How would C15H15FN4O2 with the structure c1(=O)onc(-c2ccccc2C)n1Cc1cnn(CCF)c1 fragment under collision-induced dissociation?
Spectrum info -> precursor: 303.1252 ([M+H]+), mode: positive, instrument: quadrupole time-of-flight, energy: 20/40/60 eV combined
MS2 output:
**TALL (over 30%)** 127.067	303.126
**MEDIUM (5 to 30%)** 81.045	95.061	259.136
**SHORT (up to 5%)** 68.051	86.041	100.056	116.050
Ion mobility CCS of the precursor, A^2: 172.9
